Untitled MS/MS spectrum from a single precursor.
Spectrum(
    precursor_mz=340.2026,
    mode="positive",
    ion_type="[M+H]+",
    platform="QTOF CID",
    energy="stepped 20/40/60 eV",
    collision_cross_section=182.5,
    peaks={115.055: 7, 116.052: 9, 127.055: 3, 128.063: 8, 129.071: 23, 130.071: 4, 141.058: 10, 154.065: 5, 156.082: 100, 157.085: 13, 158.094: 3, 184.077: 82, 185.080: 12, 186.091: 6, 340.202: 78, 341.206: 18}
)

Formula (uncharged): C20H25N3O2. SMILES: CCC(=O)NC1CCCN(C(=O)c2cc3cc(C)ccc3nc2C)C1.
